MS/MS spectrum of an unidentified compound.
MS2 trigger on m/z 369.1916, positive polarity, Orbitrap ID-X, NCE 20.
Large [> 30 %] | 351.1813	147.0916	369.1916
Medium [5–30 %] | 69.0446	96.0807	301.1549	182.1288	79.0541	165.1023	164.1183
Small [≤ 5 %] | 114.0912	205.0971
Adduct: [M+H]+
Fragments: 351.1813 C20H23N4O2+, 147.0916 C9H11N2+, 69.0446 C3H5N2+
Neutral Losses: H2O (water) to 351.1813
Formula: C20H24N4O3
Rdbe: 11
Smiles: O=C1CCc2cc(CC(=O)NC3CC(Cn4cccn4)CC3O)ccc2N1
